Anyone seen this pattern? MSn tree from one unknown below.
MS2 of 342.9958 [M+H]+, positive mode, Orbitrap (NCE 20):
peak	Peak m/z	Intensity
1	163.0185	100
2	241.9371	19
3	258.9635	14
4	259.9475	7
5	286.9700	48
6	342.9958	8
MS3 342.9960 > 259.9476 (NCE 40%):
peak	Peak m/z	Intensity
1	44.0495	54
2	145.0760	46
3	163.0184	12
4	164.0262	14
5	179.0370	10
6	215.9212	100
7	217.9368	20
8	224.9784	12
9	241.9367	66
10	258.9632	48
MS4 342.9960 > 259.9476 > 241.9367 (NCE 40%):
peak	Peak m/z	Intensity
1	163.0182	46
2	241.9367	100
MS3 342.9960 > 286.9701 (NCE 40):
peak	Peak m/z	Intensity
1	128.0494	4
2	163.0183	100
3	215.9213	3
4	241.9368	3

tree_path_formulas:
C12H13BrClN4O+ -(C3H4O)-> C9H9BrClN4+
Deduce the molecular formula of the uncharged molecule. C12H12BrClN4O. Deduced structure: CCC(=O)NCc1cn(-c2ccc(Br)cc2Cl)nn1.
